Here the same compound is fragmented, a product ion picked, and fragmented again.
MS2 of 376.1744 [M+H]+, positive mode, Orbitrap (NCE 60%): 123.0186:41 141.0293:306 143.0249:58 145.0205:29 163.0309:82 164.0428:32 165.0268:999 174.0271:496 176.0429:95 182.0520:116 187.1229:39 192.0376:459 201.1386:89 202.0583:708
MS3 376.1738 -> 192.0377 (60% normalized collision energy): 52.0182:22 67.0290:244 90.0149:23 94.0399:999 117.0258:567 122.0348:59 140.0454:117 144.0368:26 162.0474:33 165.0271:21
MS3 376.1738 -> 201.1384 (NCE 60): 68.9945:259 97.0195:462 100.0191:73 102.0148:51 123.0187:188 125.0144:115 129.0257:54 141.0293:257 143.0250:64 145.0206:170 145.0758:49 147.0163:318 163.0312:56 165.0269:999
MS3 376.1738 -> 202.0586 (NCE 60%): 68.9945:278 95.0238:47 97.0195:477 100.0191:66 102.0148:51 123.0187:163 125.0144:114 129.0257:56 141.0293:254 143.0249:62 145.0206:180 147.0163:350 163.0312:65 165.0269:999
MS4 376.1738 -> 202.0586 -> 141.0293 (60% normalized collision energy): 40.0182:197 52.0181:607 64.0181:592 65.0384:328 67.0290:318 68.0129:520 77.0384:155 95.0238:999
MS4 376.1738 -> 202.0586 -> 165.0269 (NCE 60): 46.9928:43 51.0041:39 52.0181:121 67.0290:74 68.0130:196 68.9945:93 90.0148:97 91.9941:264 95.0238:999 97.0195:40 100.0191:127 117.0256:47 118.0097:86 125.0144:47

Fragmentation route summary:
C19H21F3N5+ -(C6H4F3N3)-> C13H17N2+
C19H21F3N5+ -(C11H14N2)-> C8H7F3N3+ -(FH4N)-> C8H3F2N2+
Which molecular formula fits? C19H20F3N5. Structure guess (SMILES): CC(C)(C)c1nc2ccccc2n1C1CN(c2nccc(C(F)(F)F)n2)C1.
